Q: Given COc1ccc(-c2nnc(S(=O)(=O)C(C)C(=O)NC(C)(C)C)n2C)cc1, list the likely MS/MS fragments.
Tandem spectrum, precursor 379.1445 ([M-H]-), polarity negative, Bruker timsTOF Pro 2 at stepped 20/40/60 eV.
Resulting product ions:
280.077 100% | 379.145 44% | 142.088 41% | 259.157 33% | 201.091 20% | 90.986 15% | 118.030 11% | 200.083 9% | 229.110 4% | 185.059 4% | 63.962 4% | 244.133 3% | 252.044 3% | 174.067 3% | 93.002 3% | 216.114 3% | 186.067 2%
